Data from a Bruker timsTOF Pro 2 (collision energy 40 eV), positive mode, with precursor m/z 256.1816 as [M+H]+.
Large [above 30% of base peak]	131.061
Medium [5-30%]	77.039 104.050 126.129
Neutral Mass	255.1735
Precursor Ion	C16H22N3+
Fragments	131.061 C8H7N2+; 126.129 C8H16N+; 77.039 C6H5+
Diagnostic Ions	77.039 = phenyl
Formula	C16H21N3
Rdbe	8
Groups	tertiary amine, benzene ring, piperidine, pyrazole
Smiles	c1ccc2c(CN3CCC4(CCC4)CC3)n[nH]c2c1
